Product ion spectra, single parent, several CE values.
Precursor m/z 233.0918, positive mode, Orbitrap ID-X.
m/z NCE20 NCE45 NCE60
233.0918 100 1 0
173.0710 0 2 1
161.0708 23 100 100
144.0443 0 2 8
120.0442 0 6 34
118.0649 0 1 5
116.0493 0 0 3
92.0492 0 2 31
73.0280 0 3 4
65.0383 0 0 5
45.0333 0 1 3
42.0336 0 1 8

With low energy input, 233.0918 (C12H13N2O3+) is the prominent product ion; with high energy input, 161.0708 (C9H9N2O+) is.
1. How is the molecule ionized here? [M+H]+
2. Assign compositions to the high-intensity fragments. 161.0708 C9H9N2O+
3. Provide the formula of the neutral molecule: C12H12N2O3
4. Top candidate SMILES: Cc1nc2ccccc2c(=O)n1CCC(=O)O
5. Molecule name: 3-(2-METHYL-4-OXO-4H-QUINAZOLIN-3-YL)-PROPIONIC ACID
